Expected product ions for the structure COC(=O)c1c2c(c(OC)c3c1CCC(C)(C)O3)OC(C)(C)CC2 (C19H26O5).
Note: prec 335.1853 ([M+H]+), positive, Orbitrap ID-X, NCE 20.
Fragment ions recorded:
(335.184, 36)
(303.159, 4)
(279.123, 100)
(267.123, 17)
(247.096, 8)
(235.096, 7)
(211.060, 15)
(69.070, 10)
